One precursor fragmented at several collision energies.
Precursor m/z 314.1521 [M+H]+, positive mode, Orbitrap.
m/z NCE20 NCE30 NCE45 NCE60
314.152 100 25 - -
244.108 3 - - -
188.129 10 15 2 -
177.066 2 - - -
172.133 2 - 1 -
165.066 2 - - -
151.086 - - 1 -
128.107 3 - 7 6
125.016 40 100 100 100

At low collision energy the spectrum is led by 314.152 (C16H25ClNO3+); at high energy, 125.016 (C7H6Cl+) takes over.
What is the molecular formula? C16H24ClNO3. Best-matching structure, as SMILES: CC1CN(CC(O)COCc2ccc(Cl)cc2)CC(C)O1.
